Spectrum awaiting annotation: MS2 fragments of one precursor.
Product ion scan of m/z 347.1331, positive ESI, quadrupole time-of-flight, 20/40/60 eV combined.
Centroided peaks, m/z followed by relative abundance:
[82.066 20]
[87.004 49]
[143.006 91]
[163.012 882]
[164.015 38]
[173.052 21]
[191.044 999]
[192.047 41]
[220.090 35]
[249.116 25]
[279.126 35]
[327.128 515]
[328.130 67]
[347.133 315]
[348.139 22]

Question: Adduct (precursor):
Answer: [M+H]+
Question: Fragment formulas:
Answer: 327.128 C14H17F2N4O3+, 191.044 C7H6F3N2O+, 163.012 C5H2F3N2O+
Question: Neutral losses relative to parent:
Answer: FH (hydrogen fluoride) to 327.128
Question: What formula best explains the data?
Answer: C14H17F3N4O3
Question: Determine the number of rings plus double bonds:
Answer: 7
Question: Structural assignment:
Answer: CCn1cc(C(=O)N2CCC3OCC(=O)NC3C2)c(C(F)(F)F)n1
